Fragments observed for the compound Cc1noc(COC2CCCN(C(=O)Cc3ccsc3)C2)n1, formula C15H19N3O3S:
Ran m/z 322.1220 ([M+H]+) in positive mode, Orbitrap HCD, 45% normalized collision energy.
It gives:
+++ [over 30%]	84.0803 [C5H10N+]
++ [5 to 30%]	56.0491 [C3H6N+], 97.0102 [C5H5S+], 118.0645, 133.0882, 160.0751
+ [up to 5%]	91.0538, 115.0537, 167.0643, 198.1238 [C9H16N3O2+], 223.0891
